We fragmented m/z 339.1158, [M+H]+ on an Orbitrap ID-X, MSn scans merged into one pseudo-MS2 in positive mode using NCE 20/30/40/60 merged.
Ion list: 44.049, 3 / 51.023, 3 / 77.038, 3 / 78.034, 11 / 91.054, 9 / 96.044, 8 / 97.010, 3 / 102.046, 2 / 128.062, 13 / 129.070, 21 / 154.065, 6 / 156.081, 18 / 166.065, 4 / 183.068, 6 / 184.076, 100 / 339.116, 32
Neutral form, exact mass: 338.1089. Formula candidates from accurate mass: C19H18N2O2S (-1.1 ppm), C13H17F3N2O5 (-1.3 ppm), C19H15F5 (-2.6 ppm), C16H19FN2O3S (-4.5 ppm); 39 CHNOPSFCl formulas within 5 ppm. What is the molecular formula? C19H18N2O2S. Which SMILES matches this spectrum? CN(Cc1cccnc1Oc1ccccc1)C(=O)Cc1cccs1. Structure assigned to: N-METHYL-N-[(2-PHENOXYPYRIDIN-3-YL)METHYL]-2-(THIOPHEN-2-YL)ACETAMIDE.
